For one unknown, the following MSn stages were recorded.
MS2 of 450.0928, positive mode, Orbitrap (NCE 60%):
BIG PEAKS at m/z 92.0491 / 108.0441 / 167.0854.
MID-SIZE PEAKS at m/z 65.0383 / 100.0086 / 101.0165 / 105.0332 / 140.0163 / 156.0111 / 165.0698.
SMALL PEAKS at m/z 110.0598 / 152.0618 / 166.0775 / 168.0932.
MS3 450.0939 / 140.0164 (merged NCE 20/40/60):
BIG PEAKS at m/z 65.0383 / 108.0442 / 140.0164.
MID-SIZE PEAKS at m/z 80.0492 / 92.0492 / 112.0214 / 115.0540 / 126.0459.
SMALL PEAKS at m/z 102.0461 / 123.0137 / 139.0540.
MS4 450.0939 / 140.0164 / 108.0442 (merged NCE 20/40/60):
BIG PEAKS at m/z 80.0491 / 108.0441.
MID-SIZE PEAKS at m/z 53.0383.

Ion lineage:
C23H20N3O3S2+, minus C17H14N2O2S gives C6H6NOS+, minus S gives C6H6NO+
Which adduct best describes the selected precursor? [M+H]+. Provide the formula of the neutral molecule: C23H19N3O3S2. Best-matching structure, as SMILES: O=C(Nc1ccc(S(=O)(=O)Nc2nccs2)cc1)C(c1ccccc1)c1ccccc1.
